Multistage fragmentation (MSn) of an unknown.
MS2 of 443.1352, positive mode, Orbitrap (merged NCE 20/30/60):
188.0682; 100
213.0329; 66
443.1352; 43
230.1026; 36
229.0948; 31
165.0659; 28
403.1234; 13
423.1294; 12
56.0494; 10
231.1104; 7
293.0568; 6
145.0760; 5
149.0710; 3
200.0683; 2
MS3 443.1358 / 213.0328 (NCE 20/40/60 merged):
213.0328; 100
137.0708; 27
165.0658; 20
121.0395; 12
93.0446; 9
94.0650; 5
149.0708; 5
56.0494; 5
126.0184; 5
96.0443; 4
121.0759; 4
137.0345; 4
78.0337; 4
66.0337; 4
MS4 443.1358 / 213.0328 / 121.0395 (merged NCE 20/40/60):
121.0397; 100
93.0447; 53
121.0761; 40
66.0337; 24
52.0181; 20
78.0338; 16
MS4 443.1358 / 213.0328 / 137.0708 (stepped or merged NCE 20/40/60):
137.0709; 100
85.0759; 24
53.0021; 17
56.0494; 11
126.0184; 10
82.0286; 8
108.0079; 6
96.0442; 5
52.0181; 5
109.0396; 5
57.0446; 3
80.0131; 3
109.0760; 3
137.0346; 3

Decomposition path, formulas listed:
C19H22F3N4O3S+, minus C11H13F3N2 gives C8H9N2O3S+, minus C2H4O2S gives C6H5N2O+
C19H22F3N4O3S+, minus C11H13F3N2 gives C8H9N2O3S+, minus CO2S gives C7H9N2O+
What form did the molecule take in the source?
[M+H]+
Predicted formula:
C19H21F3N4O3S
Proposed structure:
O=C1NCCCn2cc(S(=O)(=O)N3CCN(c4cccc(C(F)(F)F)c4)CC3)cc21
Name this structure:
8-({4-[3-(TRIFLUOROMETHYL)PHENYL]PIPERAZIN-1-YL}SULFONYL)-1H,2H,3H,4H,5H-PYRROLO[1,2-A][1,4]DIAZEPIN-1-ONE
